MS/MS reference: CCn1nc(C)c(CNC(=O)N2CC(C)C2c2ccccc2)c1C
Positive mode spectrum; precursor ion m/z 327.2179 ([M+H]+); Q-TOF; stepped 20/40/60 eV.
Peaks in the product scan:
91.055 187 C7H7+
97.077 75 C5H9N2+
109.076 625 C6H9N2+
125.108 949 C7H13N2+
137.108 999 C8H13N2+
152.082 52 C7H10N3O+
180.114 543 C9H14N3O+
327.219 295 C19H27N4O+
